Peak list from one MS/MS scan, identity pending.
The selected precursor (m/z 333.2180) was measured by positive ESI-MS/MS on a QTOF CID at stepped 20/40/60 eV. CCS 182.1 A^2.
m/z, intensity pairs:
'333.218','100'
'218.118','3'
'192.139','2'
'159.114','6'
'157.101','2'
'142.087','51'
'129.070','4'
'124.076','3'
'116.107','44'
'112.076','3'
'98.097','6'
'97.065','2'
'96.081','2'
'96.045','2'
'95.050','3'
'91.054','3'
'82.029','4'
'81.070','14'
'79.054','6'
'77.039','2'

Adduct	[M+H]+
Formula	C19H28N2O3
Groups	alcohol, urea, benzene ring, pyrrolidine
Smiles	O=C(NCC1(c2ccccc2)CCOCC1)N1CC(C)C(CO)C1
